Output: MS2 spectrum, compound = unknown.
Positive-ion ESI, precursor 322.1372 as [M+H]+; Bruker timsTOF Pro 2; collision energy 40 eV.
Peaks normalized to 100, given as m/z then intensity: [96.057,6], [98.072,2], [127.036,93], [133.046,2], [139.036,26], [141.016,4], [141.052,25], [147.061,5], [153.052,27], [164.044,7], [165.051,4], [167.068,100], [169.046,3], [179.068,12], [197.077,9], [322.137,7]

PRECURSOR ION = C16H18F2N3O2+
FRAGMENTS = 167.068 C10H9F2+; 153.052 C9H7F2+; 141.052 C8H7F2+; 139.036 C8H5F2+; 127.036 C7H5F2+
FORMULA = C16H17F2N3O2
RDBE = 9
SMILES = Cn1cc(NC(=O)C2(c3ccc(F)cc3F)CCOCC2)cn1
NAME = 4-(2,4-difluorophenyl)-N-(1-methyl-1H-pyrazol-4-yl)oxane-4-carboxamide
